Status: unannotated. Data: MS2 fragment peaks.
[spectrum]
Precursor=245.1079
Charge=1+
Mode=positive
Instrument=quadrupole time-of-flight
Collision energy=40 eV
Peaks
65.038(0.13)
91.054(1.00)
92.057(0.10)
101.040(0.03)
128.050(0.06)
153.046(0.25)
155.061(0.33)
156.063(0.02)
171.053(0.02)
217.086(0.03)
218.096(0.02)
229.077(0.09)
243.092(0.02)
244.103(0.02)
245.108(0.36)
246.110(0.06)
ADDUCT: [M+H-H2O]+
NEUTRAL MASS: 262.1106
PRECURSOR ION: C17H13N2+
FORMULA: C17H14N2O
RDBE: 12
GROUPS: amide; benzene ring; pyridine
SMILES: Cc1ccc(NC(=O)c2cccc3cccnc23)cc1
